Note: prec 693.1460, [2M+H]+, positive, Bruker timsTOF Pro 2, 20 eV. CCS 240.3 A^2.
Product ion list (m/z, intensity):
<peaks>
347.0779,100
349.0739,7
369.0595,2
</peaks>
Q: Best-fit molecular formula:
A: C16H12F2N4OS
